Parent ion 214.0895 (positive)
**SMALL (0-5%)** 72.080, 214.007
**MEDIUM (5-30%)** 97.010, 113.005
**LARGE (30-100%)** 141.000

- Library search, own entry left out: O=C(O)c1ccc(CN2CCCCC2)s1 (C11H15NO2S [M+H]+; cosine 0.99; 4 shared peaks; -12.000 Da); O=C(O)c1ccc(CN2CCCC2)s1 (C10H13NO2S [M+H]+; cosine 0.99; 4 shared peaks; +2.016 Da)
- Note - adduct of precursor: [M+H]+
- What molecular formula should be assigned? C10H15NO2S
- Product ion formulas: 141.000 C6H5O2S+; 113.005 C5H5OS+; 97.010 C5H5S+; 72.080 C4H10N+
- Elucidated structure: CCN(CC)Cc1ccc(C(=O)O)s1
- Name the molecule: 5-[(diethylamino)methyl]thiophene-2-carboxylic acid
- Instrument: Orbitrap ID-X
- Energy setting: NCE 30%
